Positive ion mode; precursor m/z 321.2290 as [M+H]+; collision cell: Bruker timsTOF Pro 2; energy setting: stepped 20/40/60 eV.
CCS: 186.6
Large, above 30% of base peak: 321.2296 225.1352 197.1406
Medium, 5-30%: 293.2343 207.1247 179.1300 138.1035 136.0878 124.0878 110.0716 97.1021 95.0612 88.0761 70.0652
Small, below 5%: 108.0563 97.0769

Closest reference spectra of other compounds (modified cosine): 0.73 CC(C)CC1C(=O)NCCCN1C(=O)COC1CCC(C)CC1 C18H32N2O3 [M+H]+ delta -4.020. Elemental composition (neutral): C17H28N4O2. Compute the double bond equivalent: 6. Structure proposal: Cn1cc(N2CCN(CCOC3CCCCCC3)CC2=O)cn1. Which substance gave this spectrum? 4-[2-(cycloheptyloxy)ethyl]-1-(1-methyl-1H-pyrazol-4-yl)piperazin-2-one.
